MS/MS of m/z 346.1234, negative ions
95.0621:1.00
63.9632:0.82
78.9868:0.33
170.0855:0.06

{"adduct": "[M-H]-", "formula": "C17H21N3O3S", "precursor_ion": "C17H20N3O3S-", "fragments": "95.0621 C5H7N2-; 78.9868 CH3O2S-; 63.9632 O2S-", "groups": "amide, sulfone, benzene ring, pyrazole", "smiles": "Cc1cc(C)n(Cc2ccc(C(=O)NC3CCS(=O)(=O)C3)cc2)n1", "instrument": "Bruker timsTOF Pro 2", "collision_energy": "60 eV", "ccs": "193.8"}
